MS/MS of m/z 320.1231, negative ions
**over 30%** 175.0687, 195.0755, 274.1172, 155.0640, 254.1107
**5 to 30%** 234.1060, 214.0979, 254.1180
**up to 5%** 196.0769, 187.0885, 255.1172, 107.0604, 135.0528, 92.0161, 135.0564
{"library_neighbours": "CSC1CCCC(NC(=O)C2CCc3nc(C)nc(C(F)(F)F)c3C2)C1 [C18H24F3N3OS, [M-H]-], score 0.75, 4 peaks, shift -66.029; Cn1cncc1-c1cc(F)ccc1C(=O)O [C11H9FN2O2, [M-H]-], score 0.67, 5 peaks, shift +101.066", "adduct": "[M+HCOO]-", "formula": "C12H16F3N3O", "neutral_losses": "CH2O2 (formic acid from the adduct) to 274.1172", "smiles": "CN1CC(C(=O)NCc2ccc[nH]2)C(C(F)(F)F)C1", "instrument": "Bruker timsTOF Pro 2", "collision_energy": "20 eV", "ccs": "167.2"}
